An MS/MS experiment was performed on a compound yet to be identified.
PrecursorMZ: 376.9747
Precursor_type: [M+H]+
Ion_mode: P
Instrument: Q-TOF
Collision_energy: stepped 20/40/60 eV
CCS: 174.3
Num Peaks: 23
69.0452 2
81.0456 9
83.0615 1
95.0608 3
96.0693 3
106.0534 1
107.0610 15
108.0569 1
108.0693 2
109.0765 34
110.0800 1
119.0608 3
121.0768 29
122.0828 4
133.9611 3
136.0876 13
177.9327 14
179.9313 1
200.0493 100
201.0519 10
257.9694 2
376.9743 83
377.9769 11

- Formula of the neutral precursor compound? C11H13BrN4O2S2
- Which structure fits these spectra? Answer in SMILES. Cc1nc(S(=O)(=O)NC2CCn3ccnc3C2)sc1Br
